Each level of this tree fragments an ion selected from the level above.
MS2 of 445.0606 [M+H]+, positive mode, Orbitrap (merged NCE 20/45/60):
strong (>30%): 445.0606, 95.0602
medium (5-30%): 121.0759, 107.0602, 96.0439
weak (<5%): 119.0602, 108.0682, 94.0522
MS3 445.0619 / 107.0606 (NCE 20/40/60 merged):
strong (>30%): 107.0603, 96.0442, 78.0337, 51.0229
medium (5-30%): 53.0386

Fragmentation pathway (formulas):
C17H16F3N4O3S2+, minus C11H9F3N2O3S2 gives C6H7N2+
{"formula": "C17H15F3N4O3S2", "name": "1-(PYRIDIN-2-YL)-4-({5-[5-(TRIFLUOROMETHYL)-1,2-OXAZOL-3-YL]THIOPHEN-2-YL}SULFONYL)PIPERAZINE", "smiles": "O=S(=O)(c1ccc(-c2cc(C(F)(F)F)on2)s1)N1CCN(c2ccccn2)CC1"}
